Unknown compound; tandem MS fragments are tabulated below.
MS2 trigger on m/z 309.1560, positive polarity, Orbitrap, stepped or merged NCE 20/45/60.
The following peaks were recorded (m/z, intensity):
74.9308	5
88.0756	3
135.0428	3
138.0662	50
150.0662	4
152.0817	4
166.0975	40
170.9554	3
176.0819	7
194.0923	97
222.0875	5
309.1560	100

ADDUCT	[M+H]+
NEUTRAL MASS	308.1485
PRECURSOR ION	C14H21N4O4+
FRAGMENTS	222.0875 C10H12N3O3+, 194.0923 C9H12N3O2+, 176.0819 C9H10N3O+, 166.0975 C8H12N3O+, 138.0662 C6H8N3O+
NEUTRAL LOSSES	C4H9NO (morpholine) to 222.0875
FORMULA	C14H20N4O4
RDBE	7
GROUPS	amide, methoxy, aniline nitrogen, morpholine, pyrimidine
SMILES	COc1cnc(N2CCOC(C(=O)N3CCOCC3)C2)nc1
